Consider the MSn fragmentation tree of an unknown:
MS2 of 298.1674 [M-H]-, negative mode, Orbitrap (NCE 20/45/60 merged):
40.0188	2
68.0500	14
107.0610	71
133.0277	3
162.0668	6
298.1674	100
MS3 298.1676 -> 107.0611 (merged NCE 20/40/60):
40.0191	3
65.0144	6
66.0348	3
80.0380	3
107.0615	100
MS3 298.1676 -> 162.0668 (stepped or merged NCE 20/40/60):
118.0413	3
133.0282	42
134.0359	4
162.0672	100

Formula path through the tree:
C16H20N5O- -(C10H13N3O)-> C6H7N2-
C16H20N5O- -(C8H12N2)-> C8H8N3O-
Elemental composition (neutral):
C16H21N5O
Structure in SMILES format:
N(C(=O)c1cc(C2CC2)nn1CC)c1nccnc1CCC
